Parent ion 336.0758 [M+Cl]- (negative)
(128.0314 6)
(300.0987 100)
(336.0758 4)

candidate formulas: C13H17F2N3OS (+1.2 ppm), C12H16FN3O5 (-3.3 ppm), C16H11N7 (-4.0 ppm); 20 CHNOPSFCl formulas within 5 ppm
formula: C13H17F2N3OS
fragments: 300.0987 C13H16F2N3OS-; 128.0314 C6H4F2N-
name: 1-(3,5-difluorophenyl)-3-[2-(morpholin-4-yl)ethyl]thiourea
smiles: Fc1cc(F)cc(NC(=S)NCCN2CCOCC2)c1
instrument: Orbitrap ID-X
collision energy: 15% (normalized)
